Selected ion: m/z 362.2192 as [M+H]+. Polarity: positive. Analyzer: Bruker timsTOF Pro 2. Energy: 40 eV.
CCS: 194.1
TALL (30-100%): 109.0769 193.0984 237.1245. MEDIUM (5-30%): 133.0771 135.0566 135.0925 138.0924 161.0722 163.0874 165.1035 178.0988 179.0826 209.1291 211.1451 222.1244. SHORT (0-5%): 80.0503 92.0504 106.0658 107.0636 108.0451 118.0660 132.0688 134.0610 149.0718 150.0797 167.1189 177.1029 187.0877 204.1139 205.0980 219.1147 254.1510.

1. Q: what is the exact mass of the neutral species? 361.2114
2. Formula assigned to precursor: C18H28N5O3+
3. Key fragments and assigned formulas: 237.1245 C12H17N2O3+, 193.0984 C10H13N2O2+, 109.0769 C6H9N2+
4. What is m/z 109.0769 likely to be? C6H9N2+
5. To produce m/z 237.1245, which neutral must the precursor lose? C6H11N3
6. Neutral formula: C18H27N5O3
7. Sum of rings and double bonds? 8
8. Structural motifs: amide; methoxy; pyrazole
9. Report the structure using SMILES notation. COCCn1nc2c(c1C(=O)NCc1[nH]nc(C)c1C)CC(C)OC2C
